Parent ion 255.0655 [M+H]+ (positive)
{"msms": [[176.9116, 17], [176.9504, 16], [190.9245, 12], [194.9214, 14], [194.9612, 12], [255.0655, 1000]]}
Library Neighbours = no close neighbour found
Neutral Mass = 254.0579
Formula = C15H10O4
Instrument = Orbitrap ID-X
Collision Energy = 20% (normalized)
